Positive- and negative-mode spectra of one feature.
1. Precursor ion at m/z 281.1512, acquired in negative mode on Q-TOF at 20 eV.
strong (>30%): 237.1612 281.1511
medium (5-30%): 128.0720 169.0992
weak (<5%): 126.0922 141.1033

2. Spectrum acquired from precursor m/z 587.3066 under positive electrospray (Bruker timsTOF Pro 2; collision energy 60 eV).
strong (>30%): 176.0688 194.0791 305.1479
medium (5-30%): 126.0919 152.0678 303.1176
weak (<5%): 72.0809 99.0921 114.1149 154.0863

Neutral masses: 282.1585 from 281.1512 as [M-H]-, 282.1587 from 587.3066 as [2M+Na]+.
FORMULA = C14H22N2O4
FRAGMENTS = from the [2M+Na]+ precursor, 305.1479 C14H22N2NaO4+, 194.0791 C8H13NNaO3+, 176.0688 C8H11NNaO2+, 152.0678 C6H11NNaO2+, 126.0919 C7H12NO+
SMILES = O=C(O)CC1CCCN1C(=O)CN1CCCCCC1=O
NAME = 2-{1-[2-(2-oxoazepan-1-yl)acetyl]pyrrolidin-2-yl}acetic acid
